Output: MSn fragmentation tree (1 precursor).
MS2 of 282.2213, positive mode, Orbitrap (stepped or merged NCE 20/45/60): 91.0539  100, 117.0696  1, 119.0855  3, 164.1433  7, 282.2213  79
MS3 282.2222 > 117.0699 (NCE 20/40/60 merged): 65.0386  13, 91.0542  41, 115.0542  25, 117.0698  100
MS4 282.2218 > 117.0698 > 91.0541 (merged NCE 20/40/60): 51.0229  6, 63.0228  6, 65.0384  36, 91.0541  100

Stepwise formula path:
C20H28N+ -(C11H19N)-> C9H9+ -(C2H2)-> C7H7+
{"adduct": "[M+H]+", "formula": "C20H27N", "class": "Benzenoids > Benzene and substituted derivatives > Phenylpropylamines", "smiles": "C(CCc1ccccc1)N(CC)CCCc1ccccc1", "name": "Alverine"}
